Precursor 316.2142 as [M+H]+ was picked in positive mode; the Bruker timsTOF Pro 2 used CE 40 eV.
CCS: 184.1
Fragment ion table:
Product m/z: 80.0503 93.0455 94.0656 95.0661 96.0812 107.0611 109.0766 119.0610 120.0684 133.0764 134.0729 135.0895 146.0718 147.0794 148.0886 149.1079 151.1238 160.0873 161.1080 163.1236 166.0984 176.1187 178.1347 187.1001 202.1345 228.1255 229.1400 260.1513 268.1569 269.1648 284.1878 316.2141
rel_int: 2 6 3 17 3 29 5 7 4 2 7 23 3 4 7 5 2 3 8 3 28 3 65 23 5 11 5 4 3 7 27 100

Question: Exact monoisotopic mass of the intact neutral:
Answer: 315.2059
Question: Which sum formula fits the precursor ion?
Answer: C17H26N5O+
Question: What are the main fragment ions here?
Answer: 284.1878 C16H22N5+, 228.1255 C12H14N5+, 178.1347 C10H16N3+, 166.0984 C8H12N3O+, 161.1080 C10H13N2+, 148.0886 C8H10N3+, 134.0729 C7H8N3+, 107.0611 C6H7N2+
Question: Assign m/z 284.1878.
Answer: C16H22N5+
Question: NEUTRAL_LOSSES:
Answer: CH4O (methanol) to 284.1878
Question: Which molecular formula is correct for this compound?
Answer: C17H25N5O
Question: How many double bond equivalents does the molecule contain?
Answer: 8
Question: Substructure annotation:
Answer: methoxy; aniline nitrogen; pyrrolidine; pyrazole; pyrimidine
Question: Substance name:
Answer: 4-[3,3-dimethyl-4-(1-methyl-1H-pyrazol-4-yl)pyrrolidin-1-yl]-2-(methoxymethyl)-6-methylpyrimidine
Question: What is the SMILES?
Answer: COCc1nc(C)cc(N2CC(c3cnn(C)c3)C(C)(C)C2)n1
